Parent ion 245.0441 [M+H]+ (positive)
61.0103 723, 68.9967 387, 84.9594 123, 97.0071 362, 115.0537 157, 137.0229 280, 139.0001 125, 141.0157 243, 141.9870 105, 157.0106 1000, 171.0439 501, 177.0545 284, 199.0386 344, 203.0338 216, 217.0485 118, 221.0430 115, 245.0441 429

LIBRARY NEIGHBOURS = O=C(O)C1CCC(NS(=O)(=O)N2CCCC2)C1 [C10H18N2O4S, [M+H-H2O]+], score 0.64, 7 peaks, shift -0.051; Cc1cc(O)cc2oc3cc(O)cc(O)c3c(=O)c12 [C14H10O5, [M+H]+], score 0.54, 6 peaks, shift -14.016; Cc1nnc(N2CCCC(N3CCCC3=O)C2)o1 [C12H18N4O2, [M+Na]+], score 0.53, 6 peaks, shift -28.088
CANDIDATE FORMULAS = C13H8O5 (-1.4 ppm), C7H9N4O4P (+2.8 ppm), C8H17ClO2S2 (+4.0 ppm); 13 CHNOPSFCl formulas within 5 ppm
FORMULA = C13H8O5
FRAGMENTS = 217.0485 C12H9O4+; 199.0386 C12H7O3+
NAME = Gentisein
SMILES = O=c1c2cc(O)ccc2oc2cc(O)cc(O)c12
INSTRUMENT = Orbitrap ID-X
COLLISION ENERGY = 60% (normalized)
